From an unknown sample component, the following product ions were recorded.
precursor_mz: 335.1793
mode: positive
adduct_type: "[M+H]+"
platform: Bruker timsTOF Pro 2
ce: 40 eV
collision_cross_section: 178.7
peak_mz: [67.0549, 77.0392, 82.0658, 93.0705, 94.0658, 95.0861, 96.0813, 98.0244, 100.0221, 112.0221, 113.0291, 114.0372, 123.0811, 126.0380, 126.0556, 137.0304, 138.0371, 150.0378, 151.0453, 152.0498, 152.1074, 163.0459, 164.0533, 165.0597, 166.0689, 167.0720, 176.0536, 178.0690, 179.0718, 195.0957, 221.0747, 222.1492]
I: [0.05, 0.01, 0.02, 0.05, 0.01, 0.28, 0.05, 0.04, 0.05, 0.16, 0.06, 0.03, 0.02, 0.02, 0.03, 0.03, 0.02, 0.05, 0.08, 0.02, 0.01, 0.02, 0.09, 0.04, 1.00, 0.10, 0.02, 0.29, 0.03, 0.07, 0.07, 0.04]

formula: C18H26N2O2S
smiles: Cc1csc(CC2(O)CCN(C(=O)C(C3CC3)C3CC3)CC2)n1
